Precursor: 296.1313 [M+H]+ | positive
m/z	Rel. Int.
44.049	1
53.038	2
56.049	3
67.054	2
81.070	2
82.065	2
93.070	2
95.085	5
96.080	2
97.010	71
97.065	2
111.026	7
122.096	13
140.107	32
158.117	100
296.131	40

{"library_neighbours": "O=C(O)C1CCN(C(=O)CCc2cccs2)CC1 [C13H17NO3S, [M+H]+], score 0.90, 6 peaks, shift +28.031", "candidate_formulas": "C13H23F2NS2 (+0.1 ppm), C15H21NO3S (-0.6 ppm), C9H22N5O2PS (+2.8 ppm), C8H21N7OS2 (-3.0 ppm); 11 CHNOPSFCl formulas within 5 ppm", "formula": "C15H21NO3S", "precursor_ion": "C15H22NO3S+", "groups": "carboxylic acid, amide, piperidine, thiophene", "smiles": "O=C(O)CCC1CCN(C(=O)CCc2cccs2)CC1", "instrument": "Orbitrap ID-X", "collision_energy": "NCE 20/30/60 merged"}
